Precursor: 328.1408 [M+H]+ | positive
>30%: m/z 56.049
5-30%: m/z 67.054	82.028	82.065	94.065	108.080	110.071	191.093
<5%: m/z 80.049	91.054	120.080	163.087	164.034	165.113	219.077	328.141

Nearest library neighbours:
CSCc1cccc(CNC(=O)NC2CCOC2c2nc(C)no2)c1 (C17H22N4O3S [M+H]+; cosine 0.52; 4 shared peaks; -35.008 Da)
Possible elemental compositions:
C13H26FNO3S2 (-0.9 ppm), C16H17N5O3 (+1.2 ppm), C11H20F3N5OS (-1.7 ppm), C12H22FNO8 (+1.8 ppm), C13H18FN5O4 (-2.3 ppm); 19 CHNOPSFCl formulas within 5 ppm
Which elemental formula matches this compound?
C16H17N5O3
Predicted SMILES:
O=C(Nc1ccc2c(c1)OCO2)N1CC(n2cc(C3CC3)nn2)C1
Instrument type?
Orbitrap ID-X
CE:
NCE 30
